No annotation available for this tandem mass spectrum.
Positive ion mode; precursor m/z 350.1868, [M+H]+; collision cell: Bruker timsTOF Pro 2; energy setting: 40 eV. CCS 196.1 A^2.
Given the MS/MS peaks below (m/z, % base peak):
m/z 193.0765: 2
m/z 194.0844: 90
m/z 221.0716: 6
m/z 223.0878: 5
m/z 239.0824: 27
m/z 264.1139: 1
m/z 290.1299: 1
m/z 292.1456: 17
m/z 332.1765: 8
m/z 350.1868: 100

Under [M+H]+, neutral M equals 350.1868 - 1.0073 = 349.1795 Da.
We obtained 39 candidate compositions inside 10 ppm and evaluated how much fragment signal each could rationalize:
C14H23N9S -0.5 ppm, 75%
C21H23N3O2 +1.4 ppm, 100%
C14H20FN9O +5.8 ppm, 69%
C19H22F3N3 +8.4 ppm, 57%
C17H19N9 +9.1 ppm, 59%
Alternative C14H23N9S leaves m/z 332.1765 unexplained; C21H23N3O2 annotates it as C21H22N3O+.
The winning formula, C21H23N3O2, shows a +1.4 ppm deviation and RDBE 12.
Main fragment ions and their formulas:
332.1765 C21H22N3O+, loss of water (H2O)
292.1456 C18H18N3O+, loss of C3H6O
223.0878 C14H11N2O+, loss of C7H13NO
221.0716 C14H9N2O+, loss of C7H15NO
194.0844 C13H10N2+, loss of C8H14NO2
Each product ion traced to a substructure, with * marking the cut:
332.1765 *C(C)(C)C1CCCN1C(=O)c1ccc(-n2cnc3ccccc32)cc1
292.1456 *C1CCCN1C(=O)c1ccc(-n2cnc3ccccc32)cc1
223.0878 *C(=O)c1ccc(-n2cnc3ccccc32)cc1
221.0716 *C(=O)c1ccc(-n2cnc3ccccc32)cc1
Assigned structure CC(C)(O)C1CCCN1C(=O)c1ccc(-n2cnc3ccccc32)cc1; molecular formula C21H23N3O2.
